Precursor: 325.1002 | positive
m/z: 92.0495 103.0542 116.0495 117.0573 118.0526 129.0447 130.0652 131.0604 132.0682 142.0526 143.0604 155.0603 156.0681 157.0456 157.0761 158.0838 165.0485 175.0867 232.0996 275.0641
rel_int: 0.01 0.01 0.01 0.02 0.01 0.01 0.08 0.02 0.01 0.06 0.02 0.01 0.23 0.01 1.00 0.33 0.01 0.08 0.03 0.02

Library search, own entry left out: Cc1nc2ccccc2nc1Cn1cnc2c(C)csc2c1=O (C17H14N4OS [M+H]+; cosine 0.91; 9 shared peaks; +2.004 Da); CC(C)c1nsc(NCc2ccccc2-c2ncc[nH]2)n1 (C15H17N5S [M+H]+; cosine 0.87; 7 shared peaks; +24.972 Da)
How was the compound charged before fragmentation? [M+H]+
Formulas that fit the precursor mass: C18H16N2O2S (-1.0 ppm), C18H13F5 (-2.5 ppm), C11H16N8S2 (-3.1 ppm), C9H16F4N2O6 (-4.7 ppm); 37 CHNOPSFCl formulas within 5 ppm
Molecular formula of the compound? C18H16N2O2S
Give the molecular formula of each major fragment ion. 158.0838 C10H10N2+; 157.0761 C10H9N2+; 156.0681 C10H8N2+; 142.0526 C9H6N2+
RDB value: 12
SMILES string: COC(=O)c1ccccc1SCc1nc2ccccc2nc1C
Instrument: Orbitrap ID-X
Energy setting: NCE 60
